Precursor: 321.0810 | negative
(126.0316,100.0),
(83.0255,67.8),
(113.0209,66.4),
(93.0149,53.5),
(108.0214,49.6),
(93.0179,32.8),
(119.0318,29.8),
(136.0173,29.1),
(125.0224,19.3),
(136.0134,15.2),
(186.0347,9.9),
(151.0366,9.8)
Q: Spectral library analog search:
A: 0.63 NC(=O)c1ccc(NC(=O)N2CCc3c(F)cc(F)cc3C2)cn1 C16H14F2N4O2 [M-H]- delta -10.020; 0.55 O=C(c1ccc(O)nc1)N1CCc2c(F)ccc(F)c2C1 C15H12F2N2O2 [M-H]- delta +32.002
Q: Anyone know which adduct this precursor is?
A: [M-H]-
Q: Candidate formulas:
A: C8H18Cl2F2N6O (-1.4 ppm), C14H12F2N4O3 (+1.6 ppm), C9H21ClF2N4S2 (+5.8 ppm); 73 CHNOPSFCl formulas within 10 ppm
Q: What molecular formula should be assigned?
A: C14H12F2N4O3
Q: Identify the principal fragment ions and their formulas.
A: 151.0366 C9H5F2-; 136.0134 C5H2N3O2-; 125.0224 C7H3F2-; 113.0209 C6H3F2-; 93.0149 C6H2F-; 83.0255 C3H3N2O-
Q: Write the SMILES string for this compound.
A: Nc1c(C(=O)N2CCc3c(F)ccc(F)c3C2)[nH]c(=O)[nH]c1=O
Q: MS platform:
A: Bruker timsTOF Pro 2
Q: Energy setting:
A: 60 eV
Q: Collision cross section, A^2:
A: 171.3
